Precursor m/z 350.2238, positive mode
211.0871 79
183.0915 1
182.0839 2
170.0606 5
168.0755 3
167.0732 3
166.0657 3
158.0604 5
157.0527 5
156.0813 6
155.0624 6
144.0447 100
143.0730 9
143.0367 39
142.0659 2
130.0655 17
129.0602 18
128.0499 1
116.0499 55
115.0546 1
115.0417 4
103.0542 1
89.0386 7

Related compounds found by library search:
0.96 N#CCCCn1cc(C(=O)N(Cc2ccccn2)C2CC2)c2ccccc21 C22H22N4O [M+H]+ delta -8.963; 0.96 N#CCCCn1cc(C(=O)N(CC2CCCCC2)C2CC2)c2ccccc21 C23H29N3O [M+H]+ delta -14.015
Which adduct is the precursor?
[M+H]+
What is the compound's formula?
C22H27N3O
Proposed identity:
1-(3-cyanopropyl)-N-cyclohexyl-N-cyclopropyl-1H-indole-3-carboxamide
What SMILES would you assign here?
N#CCCCn1cc(C(=O)N(C2CCCCC2)C2CC2)c2ccccc21
Which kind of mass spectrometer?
Bruker timsTOF Pro 2
Energy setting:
60 eV
CCS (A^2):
185.9
